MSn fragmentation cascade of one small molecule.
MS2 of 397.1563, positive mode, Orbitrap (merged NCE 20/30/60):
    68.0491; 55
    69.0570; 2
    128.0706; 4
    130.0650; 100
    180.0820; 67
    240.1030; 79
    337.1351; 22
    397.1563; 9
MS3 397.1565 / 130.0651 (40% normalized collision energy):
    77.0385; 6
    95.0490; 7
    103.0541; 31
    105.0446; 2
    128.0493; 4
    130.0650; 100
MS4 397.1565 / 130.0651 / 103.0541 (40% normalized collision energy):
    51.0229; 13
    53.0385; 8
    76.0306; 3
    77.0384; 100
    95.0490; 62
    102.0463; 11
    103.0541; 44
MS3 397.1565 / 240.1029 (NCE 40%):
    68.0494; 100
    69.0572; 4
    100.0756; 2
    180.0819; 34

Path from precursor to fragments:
C22H22FN2O4+, minus C13H14FNO4 gives C9H8N+, minus CHN gives C8H7+
C22H22FN2O4+, minus C10H7NO gives C12H15FNO3+
Adduct	[M+H]+
Formula	C22H21FN2O4
Smiles	COC(=O)C1CC(Oc2ccccc2F)CN1C(=O)Cc1c[nH]c2ccccc12
